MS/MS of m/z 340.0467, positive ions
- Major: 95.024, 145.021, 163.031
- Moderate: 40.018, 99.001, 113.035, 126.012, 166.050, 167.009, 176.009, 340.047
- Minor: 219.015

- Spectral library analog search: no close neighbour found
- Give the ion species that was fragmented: [M+H]+
- Calculate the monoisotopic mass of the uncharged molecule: 339.0402
- Candidate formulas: C14H10FNO8 (+1.1 ppm), C11H11ClN7O2P (-1.8 ppm), C10H15ClN3O6P (+2.1 ppm), C13H8F3N5OS (-2.2 ppm); 52 CHNOPSFCl formulas within 5 ppm
- Which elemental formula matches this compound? C13H8F3N5OS
- formula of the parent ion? C13H9F3N5OS+
- Major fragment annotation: 145.021 C5H3F2N2O+, 95.024 C4H3N2O+
- Top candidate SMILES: O=C(Nc1nc(-c2ccc(F)cc2)ns1)c1ccn(C(F)F)n1
- Instrument: Orbitrap ID-X, MSn scans merged into one pseudo-MS2
- Collision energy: NCE 20/40/45/60 merged
